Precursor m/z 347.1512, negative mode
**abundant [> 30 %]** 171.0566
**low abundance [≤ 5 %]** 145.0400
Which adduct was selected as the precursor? [M-H]-
Possible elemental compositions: C20H20N4O2 (-0.4 ppm), C18H19F3N4 (+6.6 ppm), C15H26ClFN4S (+9.8 ppm); 57 CHNOPSFCl formulas within 10 ppm
Determine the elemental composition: C20H20N4O2
Composition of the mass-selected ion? C20H19N4O2-
Total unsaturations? 13
2D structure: O=C(CCc1nc2ccccc2c(=O)[nH]1)N1CCCC1c1ccncc1
Which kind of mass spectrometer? Bruker timsTOF Pro 2
Energy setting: 60 eV
Collision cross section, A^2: 183.1
